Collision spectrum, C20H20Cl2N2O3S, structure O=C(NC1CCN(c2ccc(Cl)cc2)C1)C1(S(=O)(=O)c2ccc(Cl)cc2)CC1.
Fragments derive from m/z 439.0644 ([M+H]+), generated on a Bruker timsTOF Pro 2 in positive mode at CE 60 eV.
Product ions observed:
{111.000, 62}, {115.055, 13}, {116.062, 16}, {117.059, 11}, {130.066, 10}, {138.011, 48}, {138.995, 100}, {140.027, 28}, {144.081, 9}, {145.089, 8}, {178.042, 14}, {180.058, 38}
Ion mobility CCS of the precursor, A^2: 204.1
